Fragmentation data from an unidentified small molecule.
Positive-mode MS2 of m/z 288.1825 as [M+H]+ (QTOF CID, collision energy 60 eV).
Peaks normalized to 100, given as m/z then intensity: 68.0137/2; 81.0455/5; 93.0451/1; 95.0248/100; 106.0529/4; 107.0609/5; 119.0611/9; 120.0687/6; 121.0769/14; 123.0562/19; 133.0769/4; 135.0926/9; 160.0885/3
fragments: 135.0926 C8H11N2+, 123.0562 C6H7N2O+, 121.0769 C7H9N2+, 120.0687 C7H8N2+, 119.0611 C7H7N2+, 107.0609 C6H7N2+, 95.0248 C4H3N2O+, 81.0455 C4H5N2+
formula: C15H21N5O
smiles: CCn1cc(C(=O)N(C)CC2CCn3ccnc3C2)cn1
name: 1-ethyl-N-({5H,6H,7H,8H-imidazo[1,2-a]pyridin-7-yl}methyl)-N-methyl-1H-pyrazole-4-carboxamide
